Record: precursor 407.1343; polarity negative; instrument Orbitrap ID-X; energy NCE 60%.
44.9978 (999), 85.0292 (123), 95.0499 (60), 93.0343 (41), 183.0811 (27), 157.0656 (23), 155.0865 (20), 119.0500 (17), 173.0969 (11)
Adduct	[M+HCOO]-
Candidate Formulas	C14H23ClN4O5 (+1.1 ppm), C19H22O7 (-1.3 ppm), C18H25F3S2 (+3.1 ppm); 52 CHNOPSFCl formulas within 5 ppm
Formula	C19H22O7
Groups	ester; lactone; aldehyde; alcohol
Smiles	C=C(C)C(=O)OC1C(O)C(C=O)=CCCC(CO)=CC2OC(=O)C(=C)C21
Name	Deacetylorientalide
